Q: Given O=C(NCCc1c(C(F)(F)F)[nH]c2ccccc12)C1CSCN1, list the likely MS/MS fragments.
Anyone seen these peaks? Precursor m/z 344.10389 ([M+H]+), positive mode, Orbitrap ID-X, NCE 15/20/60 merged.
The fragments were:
284.08536 : 100; 88.02129 : 39; 169.07581 : 29; 189.08216 : 15; 238.09750 : 7; 143.07270 : 5; 58.99475 : 5; 344.10345 : 4
